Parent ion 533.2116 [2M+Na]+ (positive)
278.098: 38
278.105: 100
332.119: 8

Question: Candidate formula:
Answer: C12H17NO5
Question: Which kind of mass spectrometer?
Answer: Bruker timsTOF Pro 2
Question: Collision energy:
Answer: 20/40/60 eV combined
Question: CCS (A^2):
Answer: 223.3
